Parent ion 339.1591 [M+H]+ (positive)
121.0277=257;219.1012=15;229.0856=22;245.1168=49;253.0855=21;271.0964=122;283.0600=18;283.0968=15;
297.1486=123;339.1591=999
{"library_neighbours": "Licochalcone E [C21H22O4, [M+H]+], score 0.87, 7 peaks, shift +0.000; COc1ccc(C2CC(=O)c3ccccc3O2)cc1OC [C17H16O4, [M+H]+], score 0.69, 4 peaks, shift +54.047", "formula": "C21H22O4", "precursor_ion": "C21H23O4+", "fragments": "297.1486 C19H21O3+; 271.0964 C16H15O4+; 121.0277 C7H5O2+", "groups": "ketone; phenol; methoxy; benzene ring", "smiles": "C=CC(C)(C)c1cc(C=CC(=O)c2ccc(OC)cc2)c(O)cc1O", "instrument": "Orbitrap ID-X", "collision_energy": "NCE 20%"}
